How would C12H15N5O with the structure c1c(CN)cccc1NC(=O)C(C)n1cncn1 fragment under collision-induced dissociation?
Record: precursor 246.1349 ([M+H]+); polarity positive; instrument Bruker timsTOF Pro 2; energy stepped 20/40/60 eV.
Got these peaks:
65.038:33 77.040:325 78.048:21 82.041:160 91.054:140 105.069:44 117.058:145 120.082:29 132.079:24 133.087:50 142.067:173 147.067:26 160.077:999 229.109:42
CCS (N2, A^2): 211.4
